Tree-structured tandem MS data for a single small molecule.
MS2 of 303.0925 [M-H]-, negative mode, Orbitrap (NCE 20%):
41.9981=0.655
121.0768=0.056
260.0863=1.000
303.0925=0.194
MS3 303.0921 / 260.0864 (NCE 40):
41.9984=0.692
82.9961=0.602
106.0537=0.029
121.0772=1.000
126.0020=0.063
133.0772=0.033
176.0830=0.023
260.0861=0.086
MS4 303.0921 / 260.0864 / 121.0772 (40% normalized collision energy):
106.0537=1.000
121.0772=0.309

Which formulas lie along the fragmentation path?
C14H15N4O2S-, minus CHNO gives C13H14N3OS-, minus C6H5NOS gives C7H9N2-
FORMULA	C14H16N4O2S
SMILES	NC(=O)c1ccc(C(=O)N2CCC(c3ncc[nH]3)CC2)s1
